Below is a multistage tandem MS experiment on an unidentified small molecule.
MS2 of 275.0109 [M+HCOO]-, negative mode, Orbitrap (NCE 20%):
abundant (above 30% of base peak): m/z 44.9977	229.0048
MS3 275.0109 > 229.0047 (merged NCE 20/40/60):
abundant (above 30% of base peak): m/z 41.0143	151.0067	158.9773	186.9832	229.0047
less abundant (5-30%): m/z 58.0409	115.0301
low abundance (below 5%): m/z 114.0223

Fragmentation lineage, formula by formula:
C9H9Cl2N4O2- -(CH2O2)-> C8H7Cl2N4-
What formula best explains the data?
C8H8Cl2N4
Structure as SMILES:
NC(N)=NN=Cc1cccc(Cl)c1Cl
